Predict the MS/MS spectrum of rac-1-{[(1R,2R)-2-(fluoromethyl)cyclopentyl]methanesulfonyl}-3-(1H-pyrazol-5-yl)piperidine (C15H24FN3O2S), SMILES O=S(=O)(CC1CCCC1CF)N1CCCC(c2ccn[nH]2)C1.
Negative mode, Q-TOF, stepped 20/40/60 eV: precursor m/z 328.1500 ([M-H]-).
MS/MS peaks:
63.962	5	O2S-
81.045	62	C4H5N2-
149.100	3
150.104	100	C8H12N3-
328.152	80	C15H23FN3O2S-
CCS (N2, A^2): 184.4
